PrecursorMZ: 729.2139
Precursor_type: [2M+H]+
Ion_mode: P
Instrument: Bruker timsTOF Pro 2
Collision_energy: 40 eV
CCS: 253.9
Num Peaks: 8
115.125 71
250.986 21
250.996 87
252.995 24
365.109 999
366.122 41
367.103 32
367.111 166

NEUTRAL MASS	364.1028
FORMULA	C16H20N4O2S2
RDBE	9
SMILES	CCN1CCN(C(=O)Cc2csc(NC(=O)c3cccs3)n2)CC1
